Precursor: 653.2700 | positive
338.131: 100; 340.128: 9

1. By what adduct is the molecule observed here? [2M+Na]+
2. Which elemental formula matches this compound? C17H21N3OS
3. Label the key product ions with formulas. 338.131 C17H21N3NaOS+
4. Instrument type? Bruker timsTOF Pro 2
5. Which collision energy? 40 eV
6. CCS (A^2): 251.2
